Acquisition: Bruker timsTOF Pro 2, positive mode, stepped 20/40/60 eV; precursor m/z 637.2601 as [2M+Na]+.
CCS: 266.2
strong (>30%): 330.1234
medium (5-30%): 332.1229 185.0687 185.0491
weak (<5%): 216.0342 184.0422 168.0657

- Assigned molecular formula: C15H21N3O2S
- Equivalents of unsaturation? 7
- Structure, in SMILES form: Cc1cccc2nc(CS(=O)CC(=O)NC(C)(C)C)cn12
- Name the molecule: N-tert-butyl-2-({5-methylimidazo[1,2-a]pyridin-2-yl}methanesulfinyl)acetamide
